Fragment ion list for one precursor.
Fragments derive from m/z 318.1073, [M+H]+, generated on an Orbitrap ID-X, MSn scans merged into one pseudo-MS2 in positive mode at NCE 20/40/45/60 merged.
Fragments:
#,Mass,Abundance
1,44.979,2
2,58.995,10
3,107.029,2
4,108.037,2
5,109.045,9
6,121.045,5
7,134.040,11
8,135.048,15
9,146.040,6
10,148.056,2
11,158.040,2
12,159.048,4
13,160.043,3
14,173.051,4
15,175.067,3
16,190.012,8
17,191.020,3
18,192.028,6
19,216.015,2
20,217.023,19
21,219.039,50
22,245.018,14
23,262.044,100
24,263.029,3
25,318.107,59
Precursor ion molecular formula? C16H17FN3OS+
m/z 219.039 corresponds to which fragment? C11H8FN2S+
Neutral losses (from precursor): C4H8 (butene) to 262.044
Identify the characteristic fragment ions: 109.045 = fluorobenzyl
Suggest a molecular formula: C16H16FN3OS
Please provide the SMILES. CC(C)(C)NC(=O)c1csc2nc(-c3ccc(F)cc3)cn12
